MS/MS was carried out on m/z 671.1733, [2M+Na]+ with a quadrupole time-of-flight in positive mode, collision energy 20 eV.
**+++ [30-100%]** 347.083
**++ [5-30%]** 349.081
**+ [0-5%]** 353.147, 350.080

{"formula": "C18H16N2O2S"}
